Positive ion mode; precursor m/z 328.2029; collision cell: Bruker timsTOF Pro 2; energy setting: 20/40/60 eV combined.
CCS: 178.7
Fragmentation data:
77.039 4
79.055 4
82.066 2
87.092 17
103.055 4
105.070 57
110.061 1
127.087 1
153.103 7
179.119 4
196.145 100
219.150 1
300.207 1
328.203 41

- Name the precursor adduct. [M+H]+
- What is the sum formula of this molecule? C19H25N3O2
- Give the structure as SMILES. N1(C(=O)CC(C)(C)C#N)CCN(C(=O)Cc2ccc(C)cc2)CC1
